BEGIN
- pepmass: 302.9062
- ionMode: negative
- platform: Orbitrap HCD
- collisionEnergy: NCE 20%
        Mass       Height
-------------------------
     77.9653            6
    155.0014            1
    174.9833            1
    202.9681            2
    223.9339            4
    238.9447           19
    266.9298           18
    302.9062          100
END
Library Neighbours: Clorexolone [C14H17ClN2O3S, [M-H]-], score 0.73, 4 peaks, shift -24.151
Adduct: [M-H]-
Formula: C6H6Cl2N2O4S2
Fragments: 266.9298 C6H4ClN2O4S2-; 223.9339 C6H4Cl2NO2S-; 77.9653 NO2S-
Smiles: NS(=O)(=O)c1cc(Cl)c(Cl)c(S(N)(=O)=O)c1
Name: dichlorphenamide
